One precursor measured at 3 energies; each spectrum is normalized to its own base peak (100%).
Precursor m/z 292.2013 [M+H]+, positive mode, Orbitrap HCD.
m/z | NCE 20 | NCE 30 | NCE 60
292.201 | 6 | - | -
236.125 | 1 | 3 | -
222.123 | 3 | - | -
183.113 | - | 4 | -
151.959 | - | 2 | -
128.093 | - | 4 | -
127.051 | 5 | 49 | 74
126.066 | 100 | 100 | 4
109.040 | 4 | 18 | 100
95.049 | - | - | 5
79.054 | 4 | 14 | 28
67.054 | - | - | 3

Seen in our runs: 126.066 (C5H8N3O+) tops the low-energy scan, 109.040 (C5H5N2O+) tops the high-energy scan.
Q: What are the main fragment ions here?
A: 126.066 C5H8N3O+, 109.040 C5H5N2O+, 79.054 C6H7+
Q: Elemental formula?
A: C16H25N3O2
Q: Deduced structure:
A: CCC(CC)n1nc(C)cc1C(=O)NC1C=CC(CO)C1
